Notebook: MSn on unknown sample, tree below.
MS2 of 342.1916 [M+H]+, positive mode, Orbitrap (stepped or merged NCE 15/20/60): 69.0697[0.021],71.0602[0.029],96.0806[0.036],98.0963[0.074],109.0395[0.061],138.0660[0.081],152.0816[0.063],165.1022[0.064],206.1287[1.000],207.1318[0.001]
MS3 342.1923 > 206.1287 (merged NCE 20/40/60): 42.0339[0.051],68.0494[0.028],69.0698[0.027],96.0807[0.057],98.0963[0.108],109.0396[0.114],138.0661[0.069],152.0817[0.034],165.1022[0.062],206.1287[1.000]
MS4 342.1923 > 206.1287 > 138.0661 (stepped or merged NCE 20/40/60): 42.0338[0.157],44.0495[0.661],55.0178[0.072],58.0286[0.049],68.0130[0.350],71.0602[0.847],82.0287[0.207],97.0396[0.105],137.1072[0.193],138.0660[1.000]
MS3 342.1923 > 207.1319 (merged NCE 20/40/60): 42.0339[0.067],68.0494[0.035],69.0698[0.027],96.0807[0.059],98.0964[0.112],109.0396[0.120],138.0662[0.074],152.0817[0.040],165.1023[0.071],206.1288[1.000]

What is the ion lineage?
C18H24N5O2+ -(C7H8N2O)-> C11H16N3O+ -(C5H8)-> C6H8N3O+
1. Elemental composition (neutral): C18H23N5O2
2. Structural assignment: C1(c2cc(OCC3CCN(c4cc(=O)n(C)cn4)CC3)ncn2)CC1
